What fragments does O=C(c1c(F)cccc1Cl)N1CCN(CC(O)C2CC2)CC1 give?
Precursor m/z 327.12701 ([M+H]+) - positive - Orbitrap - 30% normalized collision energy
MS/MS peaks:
big peaks (over 30%): m/z 309.11652
mid-size peaks (5 to 30%): m/z 156.98496 / 200.02719 / 226.04301 / 255.06958 / 266.07436 / 327.12676
small peaks (up to 5%): m/z 152.13055
